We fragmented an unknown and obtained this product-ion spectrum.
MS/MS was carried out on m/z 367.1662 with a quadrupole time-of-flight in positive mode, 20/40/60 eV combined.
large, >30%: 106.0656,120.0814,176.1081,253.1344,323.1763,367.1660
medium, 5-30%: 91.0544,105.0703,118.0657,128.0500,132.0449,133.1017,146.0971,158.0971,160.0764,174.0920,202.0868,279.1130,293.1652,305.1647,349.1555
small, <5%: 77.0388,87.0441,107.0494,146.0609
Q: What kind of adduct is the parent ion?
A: [M+H]+
Q: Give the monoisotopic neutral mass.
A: 366.1580
Q: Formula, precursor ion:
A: C21H23N2O4+
Q: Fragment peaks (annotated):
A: 323.1763 C20H23N2O2+; 176.1081 C11H14NO+; 120.0814 C8H10N+
Q: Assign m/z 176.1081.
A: C11H14NO+
Q: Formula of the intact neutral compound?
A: C21H22N2O4
Q: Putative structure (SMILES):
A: C(C)(C)(C(=O)O)C(=O)Nc1ccc(CC(=O)N2CCc3ccccc32)cc1
Q: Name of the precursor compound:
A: 2-({4-[2-(2,3-dihydro-1H-indol-1-yl)-2-oxoethyl]phenyl}carbamoyl)-2,2-dimethylacetic acid
